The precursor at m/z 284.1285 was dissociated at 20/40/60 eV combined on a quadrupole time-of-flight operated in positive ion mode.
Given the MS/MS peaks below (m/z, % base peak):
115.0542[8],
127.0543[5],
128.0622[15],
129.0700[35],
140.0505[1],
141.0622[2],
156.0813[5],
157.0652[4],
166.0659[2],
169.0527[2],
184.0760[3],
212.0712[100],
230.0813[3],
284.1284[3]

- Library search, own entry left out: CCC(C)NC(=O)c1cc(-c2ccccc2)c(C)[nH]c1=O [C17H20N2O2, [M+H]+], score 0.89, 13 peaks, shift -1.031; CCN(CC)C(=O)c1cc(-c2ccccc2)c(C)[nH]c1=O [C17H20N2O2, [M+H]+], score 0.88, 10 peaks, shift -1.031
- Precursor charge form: [M+H]+
- Exact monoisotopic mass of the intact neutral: 283.1208
- Possible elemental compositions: C17H17NO3 (+1.3 ppm), C10H23ClN3O2P (-1.5 ppm), C12H20F3NOS (-1.9 ppm), C14H18FNO4 (-2.7 ppm); 26 CHNOPSFCl formulas within 10 ppm
- Anyone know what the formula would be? C17H17NO3
- Assign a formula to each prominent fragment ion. 212.0712 C13H10NO2+; 184.0760 C12H10NO+; 156.0813 C11H10N+
- Assigned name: but-3-en-1-yl 6-methyl-2-oxo-5-phenyl-1,2-dihydropyridine-3-carboxylate
- Annotation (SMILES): C=CCCOC(=O)c1cc(-c2ccccc2)c(C)[nH]c1=O
